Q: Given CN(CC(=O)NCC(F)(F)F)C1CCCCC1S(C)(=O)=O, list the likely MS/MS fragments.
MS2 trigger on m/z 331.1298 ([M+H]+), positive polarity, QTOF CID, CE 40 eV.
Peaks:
204.106 1.00 "C9H18NO2S+"; 81.070 0.58 "C6H9+"; 124.113 0.22 "C8H14N+"; 81.001 0.20 "CH5O2S+"; 79.054 0.13 "C6H7+"; 171.075 0.12 "C5H10F3N2O+"; 251.137 0.08 "C11H18F3N2O+"; 206.104 0.07; 84.081 0.05 "C5H10N+"; 111.104 0.03 "C7H13N+"; 110.096 0.02 "C7H12N+".
Collision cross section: 168.7
